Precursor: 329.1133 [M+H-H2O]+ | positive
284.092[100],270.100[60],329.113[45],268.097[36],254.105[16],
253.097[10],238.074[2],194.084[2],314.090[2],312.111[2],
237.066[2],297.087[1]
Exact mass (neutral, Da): 346.1165. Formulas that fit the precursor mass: C17H18N2O6 (+0.3 ppm), C12H21F3N2O4S (-2.4 ppm), C10H21ClF2N6OS (+3.4 ppm), C12H18F4N2O5 (+4.1 ppm), C20H17F3O2 (-4.3 ppm); 45 CHNOPSFCl formulas within 5 ppm. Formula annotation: C17H18N2O6. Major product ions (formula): 284.092 C16H14NO4+, 270.100 C15H14N2O3+, 268.097 C16H14NO3+. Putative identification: nifedipine. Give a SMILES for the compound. COC(=O)C1=C(C)NC(C)=C(C(=O)OC)C1c1ccccc1[N+](=O)[O-]. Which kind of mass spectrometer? Orbitrap ID-X. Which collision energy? NCE 20%.
